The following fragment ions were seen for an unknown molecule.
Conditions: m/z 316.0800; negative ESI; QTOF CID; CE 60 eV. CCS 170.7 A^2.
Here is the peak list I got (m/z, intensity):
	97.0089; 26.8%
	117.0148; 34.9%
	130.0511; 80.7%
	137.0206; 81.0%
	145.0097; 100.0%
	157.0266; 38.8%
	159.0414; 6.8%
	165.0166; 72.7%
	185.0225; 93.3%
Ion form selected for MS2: [M-H]-. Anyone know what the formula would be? C14H14F3NO4. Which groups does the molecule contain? carboxylic acid, amide, benzene ring, morpholine, trifluoromethyl. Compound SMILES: O=C(O)C1COCCN1C(=O)Cc1ccc(C(F)(F)F)cc1.
